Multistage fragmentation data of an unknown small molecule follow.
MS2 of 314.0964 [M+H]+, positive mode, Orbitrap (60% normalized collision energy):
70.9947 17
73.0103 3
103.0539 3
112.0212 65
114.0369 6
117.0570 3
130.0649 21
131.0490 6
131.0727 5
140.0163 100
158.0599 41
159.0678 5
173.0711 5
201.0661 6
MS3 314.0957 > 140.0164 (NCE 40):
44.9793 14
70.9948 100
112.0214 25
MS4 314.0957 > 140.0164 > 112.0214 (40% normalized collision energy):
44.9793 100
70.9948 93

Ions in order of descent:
C16H16N3O2S+ -(C10H10N2O)-> C6H6NOS+ -(CO)-> C5H6NS+
1. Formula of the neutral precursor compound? C16H15N3O2S
2. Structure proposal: s1c(C)nc(C)c1C(=O)NCc1ccc(-c2ccco2)nc1
